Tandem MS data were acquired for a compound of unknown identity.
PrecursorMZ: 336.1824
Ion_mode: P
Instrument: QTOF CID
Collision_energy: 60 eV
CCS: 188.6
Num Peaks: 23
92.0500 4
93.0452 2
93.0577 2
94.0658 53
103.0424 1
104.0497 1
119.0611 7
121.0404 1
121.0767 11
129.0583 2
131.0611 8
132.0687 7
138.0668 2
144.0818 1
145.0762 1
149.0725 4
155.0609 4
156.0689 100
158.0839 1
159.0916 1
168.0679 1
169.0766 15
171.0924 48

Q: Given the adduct [M+H]+, what is the neutral mass? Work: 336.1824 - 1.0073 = 335.1751 Da.
Exam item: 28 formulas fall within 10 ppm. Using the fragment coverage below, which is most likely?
C19H21N5O +1.5 ppm, 97%
C16H22FN5O2 -1.9 ppm, 98%
C17H26N3O2P -3.4 ppm, 97%
C18H26ClN3O -3.9 ppm, 91%
C16H25N5OS -8.5 ppm, 97%
Result: C19H21N5O (+1.5 ppm, RDBE 12). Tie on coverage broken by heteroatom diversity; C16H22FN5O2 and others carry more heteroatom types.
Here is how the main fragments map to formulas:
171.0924 C11H11N2+, loss of C8H11N3O
169.0766 C11H9N2+, loss of C8H13N3O
156.0689 C10H8N2+, loss of C9H14N3O
131.0611 C8H7N2+, loss of C11H15N3O
121.0767 C7H9N2+, loss of C12H13N3O
Everything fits CCNc1cc(C(=O)N2CCCC2c2nc3ccccc3[nH]2)ccn1, a C19H21N5O molecule.
